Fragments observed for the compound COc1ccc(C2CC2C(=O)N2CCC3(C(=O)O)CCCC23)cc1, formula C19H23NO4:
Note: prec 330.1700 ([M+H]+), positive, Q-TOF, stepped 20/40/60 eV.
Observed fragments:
over 30%: m/z 110.0967 [C7H12N+], 147.0809 [C10H11O+], 160.0527 [C10H8O2+], 175.0758 [C11H11O2+], 330.1707 [C19H24NO4+]
5 to 30%: m/z 91.0549 [C7H7+], 132.0567 [C9H8O+], 156.1025 [C8H14NO2+]
CCS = 179.1
